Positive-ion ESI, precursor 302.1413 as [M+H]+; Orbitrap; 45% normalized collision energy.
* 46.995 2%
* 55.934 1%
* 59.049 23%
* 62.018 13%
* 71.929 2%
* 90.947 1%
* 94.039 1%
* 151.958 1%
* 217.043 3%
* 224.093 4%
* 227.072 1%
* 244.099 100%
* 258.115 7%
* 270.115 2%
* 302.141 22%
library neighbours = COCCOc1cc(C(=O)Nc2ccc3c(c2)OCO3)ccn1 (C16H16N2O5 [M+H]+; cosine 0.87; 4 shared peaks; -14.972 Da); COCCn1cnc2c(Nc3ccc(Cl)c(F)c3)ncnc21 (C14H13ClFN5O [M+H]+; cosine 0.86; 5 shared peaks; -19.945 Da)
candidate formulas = C15H16FN5O (+0.4 ppm), C12H25F2NOS2 (-1.8 ppm), C17H20ClN3 (-1.8 ppm), C10H16F5N5 (+4.8 ppm), C14H20FNO5 (+4.9 ppm); 13 CHNOPSFCl formulas within 5 ppm
formula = C15H16FN5O
fragments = 258.115 C13H13FN5+, 244.099 C12H11FN5+, 224.093 C12H10N5+, 59.049 C3H7O+
groups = methoxy, aniline nitrogen, benzene ring, imidazole, pyrimidine, aryl fluoride
smiles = COCCn1cnc2c(Nc3cc(F)ccc3C)ncnc21
